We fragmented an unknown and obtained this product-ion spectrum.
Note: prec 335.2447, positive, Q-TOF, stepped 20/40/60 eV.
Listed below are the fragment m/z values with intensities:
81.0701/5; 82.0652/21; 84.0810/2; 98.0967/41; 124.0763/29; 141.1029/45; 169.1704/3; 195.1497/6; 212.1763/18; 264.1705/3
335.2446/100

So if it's [M+H]+, the molecule itself is 335.2447 - 1.0073 = 334.2374 Da.
Entry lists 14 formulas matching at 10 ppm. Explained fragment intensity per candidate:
C18H30N4O2 +1.6 ppm, 100%
C15H31FN4O3 -1.8 ppm, 78%
C16H35N2O3P -3.3 ppm, 67%
C11H27FN10O +6.3 ppm, 100%
C15H34N4O2S -8.4 ppm, 78%
Candidate C18H30N4O2 preferred (+1.6 ppm, RDBE 6); candidates such as C11H27FN10O achieve the same coverage only with more heteroatom kinds.
Consistent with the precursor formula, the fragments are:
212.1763 C11H22N3O+, loss of C7H9NO
141.1029 C7H13N2O+, loss of C11H18N2O
124.0763 C7H10NO+, loss of C11H21N3O
98.0967 C6H12N+, loss of C12H19N3O2
82.0652 C5H8N+, loss of C13H23N3O2
Substructure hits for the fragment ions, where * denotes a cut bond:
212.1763 *NC(=O)N1CCCCC(N2CCCC2)C1
141.1029 *NC(C)c1c(C)noc1C
124.0763 *C(C)c1c(C)noc1C
82.0652 *C(*)N1CCCC1
The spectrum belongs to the C18H30N4O2 compound Cc1noc(C)c1C(C)NC(=O)N1CCCCC(N2CCCC2)C1.
